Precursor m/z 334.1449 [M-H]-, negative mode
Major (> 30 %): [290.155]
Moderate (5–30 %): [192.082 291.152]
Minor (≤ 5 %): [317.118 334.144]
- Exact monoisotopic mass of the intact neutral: 335.1515
- Formula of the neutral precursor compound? C13H25N3O5S
- Note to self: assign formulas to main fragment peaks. 290.155 C12H24N3O3S-; 192.082 C6H14N3O2S-
- What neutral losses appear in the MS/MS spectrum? CO2 (carbon dioxide) to 290.155
- Sum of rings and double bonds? 3
- Structure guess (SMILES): CCC(CC)(C(=O)O)C(=O)N1CCCC(CNS(N)(=O)=O)C1
- Instrument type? Bruker timsTOF Pro 2
- Which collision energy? 20 eV
- Collision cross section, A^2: 171.9
